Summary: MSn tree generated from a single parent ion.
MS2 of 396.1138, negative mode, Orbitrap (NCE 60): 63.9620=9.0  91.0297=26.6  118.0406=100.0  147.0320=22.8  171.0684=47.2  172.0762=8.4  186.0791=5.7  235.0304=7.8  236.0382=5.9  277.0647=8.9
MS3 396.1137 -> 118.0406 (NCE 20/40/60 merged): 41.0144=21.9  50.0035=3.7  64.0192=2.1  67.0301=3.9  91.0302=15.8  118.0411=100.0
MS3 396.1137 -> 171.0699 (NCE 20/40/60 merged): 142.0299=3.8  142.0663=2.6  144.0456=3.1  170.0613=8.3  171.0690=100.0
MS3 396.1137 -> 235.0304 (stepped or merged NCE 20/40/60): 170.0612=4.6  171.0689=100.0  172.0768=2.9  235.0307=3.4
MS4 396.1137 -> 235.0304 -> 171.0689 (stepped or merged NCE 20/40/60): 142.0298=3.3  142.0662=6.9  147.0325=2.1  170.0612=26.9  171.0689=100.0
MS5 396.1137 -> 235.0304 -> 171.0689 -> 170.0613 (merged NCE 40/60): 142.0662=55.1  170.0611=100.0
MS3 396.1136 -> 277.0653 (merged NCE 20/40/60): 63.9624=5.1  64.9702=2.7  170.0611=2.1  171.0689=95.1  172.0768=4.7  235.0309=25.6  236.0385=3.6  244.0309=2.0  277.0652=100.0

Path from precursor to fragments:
C19H18N5O3S- -(C13H14N2O3S)-> C6H4N3-
C19H18N5O3S- -(C6H5N3)-> C13H13N2O3S-
Q: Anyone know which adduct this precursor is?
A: [M-H]-
Q: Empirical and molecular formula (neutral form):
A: C19H19N5O3S
Q: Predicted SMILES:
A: CC(NS(=O)(=O)c1cc2c3c(c1)CC(=O)N3CCC2)c1nnc2ccccn12
